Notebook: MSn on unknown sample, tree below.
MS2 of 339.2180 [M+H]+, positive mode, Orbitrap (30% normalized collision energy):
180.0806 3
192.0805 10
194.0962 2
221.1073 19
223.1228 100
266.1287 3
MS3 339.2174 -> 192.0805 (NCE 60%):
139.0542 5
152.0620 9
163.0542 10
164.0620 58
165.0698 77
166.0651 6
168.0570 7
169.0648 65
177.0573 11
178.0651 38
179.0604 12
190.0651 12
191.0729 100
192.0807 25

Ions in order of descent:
C20H27N4O+ -(C6H17N3O)-> C14H10N+
Write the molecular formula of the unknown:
C20H26N4O
What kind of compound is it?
Indoloquinolines
Identify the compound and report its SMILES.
CCN(CC)C(=O)NC1C=C2c3cccc4[nH]cc(c34)CC2N(C)C1
Identified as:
Lisuride
